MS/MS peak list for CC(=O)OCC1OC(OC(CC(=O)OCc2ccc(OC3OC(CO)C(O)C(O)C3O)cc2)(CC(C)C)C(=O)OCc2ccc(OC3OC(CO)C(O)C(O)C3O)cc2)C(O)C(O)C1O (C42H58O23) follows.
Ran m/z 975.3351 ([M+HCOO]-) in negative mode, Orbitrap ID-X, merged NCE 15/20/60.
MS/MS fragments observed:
[59.0133: 7 C2H3O2- / 71.0133: 5 C3H3O2- / 73.0289: 13 C3H5O2- / 101.0238: 5 C4H5O3- / 109.0653: 7 / 123.0445: 17 / 127.0758: 47 / 138.0316: 7 C7H6O3- / 153.0550: 100 / 171.0655: 16 C8H11O4- / 439.1601: 23 / 661.2350: 11]
